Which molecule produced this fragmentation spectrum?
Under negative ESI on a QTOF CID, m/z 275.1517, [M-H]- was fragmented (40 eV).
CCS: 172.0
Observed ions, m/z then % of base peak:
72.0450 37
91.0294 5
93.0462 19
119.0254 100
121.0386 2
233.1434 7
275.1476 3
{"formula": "C14H20N4O2", "smiles": "CC(=O)N(C)C1CCN(C(=O)Nc2ccncc2)CC1", "name": "4-(N-methylacetamido)-N-(pyridin-4-yl)piperidine-1-carboxamide"}
